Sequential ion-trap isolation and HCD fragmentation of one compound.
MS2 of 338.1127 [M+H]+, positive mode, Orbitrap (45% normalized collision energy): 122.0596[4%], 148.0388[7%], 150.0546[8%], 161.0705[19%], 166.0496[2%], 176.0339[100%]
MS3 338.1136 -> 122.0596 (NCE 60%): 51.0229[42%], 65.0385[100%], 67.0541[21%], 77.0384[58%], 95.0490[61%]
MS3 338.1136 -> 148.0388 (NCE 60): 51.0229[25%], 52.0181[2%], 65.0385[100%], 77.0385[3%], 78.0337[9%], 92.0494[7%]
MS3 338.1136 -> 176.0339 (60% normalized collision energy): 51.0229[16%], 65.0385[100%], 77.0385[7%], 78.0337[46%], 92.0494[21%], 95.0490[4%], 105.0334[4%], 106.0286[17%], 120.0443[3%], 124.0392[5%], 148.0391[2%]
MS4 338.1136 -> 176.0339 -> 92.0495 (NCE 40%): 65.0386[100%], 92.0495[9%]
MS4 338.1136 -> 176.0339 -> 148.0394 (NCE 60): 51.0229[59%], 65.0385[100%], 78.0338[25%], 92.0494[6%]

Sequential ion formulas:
C18H16N3O4+ -(C11H8N2O3)-> C7H8NO+
C18H16N3O4+ -(C10H10N2O2)-> C8H6NO2+
C18H16N3O4+ -(C9H10N2O)-> C9H6NO3+ -(C3O3)-> C6H6N+
C18H16N3O4+ -(C9H10N2O)-> C9H6NO3+ -(CO)-> C8H6NO2+
Formula: C18H15N3O4
Smiles: O=C1CCc2cc(NC(=O)c3ccc4c(c3)OCC(=O)N4)ccc2N1
